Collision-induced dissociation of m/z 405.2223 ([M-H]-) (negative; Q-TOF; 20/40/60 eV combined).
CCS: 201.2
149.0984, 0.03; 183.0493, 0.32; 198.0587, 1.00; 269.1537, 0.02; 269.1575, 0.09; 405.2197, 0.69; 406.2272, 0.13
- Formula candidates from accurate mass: C22H34N2O3S (+1.4 ppm), C12H29F3N8O4 (+7.9 ppm), C18H30N8OS (+8.0 ppm), C25H30N2O3 (+9.7 ppm); 64 CHNOPSFCl formulas within 10 ppm
- Elemental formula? C22H34N2O3S
- Major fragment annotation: 198.0587 C9H12NO2S-, 183.0493 C9H11O2S-, 149.0984 C10H13O-
- What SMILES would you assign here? Cc1cc(C)c(S(=O)(=O)N2CCC(C(=O)NC3CCCCCC3)CC2)c(C)c1
